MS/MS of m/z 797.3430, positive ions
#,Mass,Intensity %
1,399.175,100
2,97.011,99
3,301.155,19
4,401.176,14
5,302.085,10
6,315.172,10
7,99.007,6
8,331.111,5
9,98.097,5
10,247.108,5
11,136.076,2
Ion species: [2M+H]+. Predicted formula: C22H26N2O3S. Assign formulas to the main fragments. 331.111 C17H19N2O3S+, 315.172 C18H23N2O3+, 302.085 C16H16NO3S+, 301.155 C17H21N2O3+, 97.011 C5H5S+. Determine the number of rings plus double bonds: 11. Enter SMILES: O=C1CC(C(=O)N(Cc2cccs2)c2ccc(OC)cc2)CN1C1CCCC1. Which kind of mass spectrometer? Bruker timsTOF Pro 2. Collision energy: 40 eV. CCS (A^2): 288.9.
